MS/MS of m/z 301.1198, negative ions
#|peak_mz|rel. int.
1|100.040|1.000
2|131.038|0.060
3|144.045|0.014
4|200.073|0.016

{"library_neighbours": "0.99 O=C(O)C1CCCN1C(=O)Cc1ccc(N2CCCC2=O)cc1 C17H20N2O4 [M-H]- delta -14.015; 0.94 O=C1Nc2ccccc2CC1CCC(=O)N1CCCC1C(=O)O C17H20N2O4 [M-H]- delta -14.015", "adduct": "[M-H]-", "neutral_mass": "302.1267", "formula": "C16H18N2O4", "rdbe": "9", "smiles": "O=C(Cc1ccc(N2CCCC2=O)cc1)NC1(C(=O)O)CC1", "instrument": "Bruker timsTOF Pro 2", "collision_energy": "60 eV", "ccs": "183.9"}
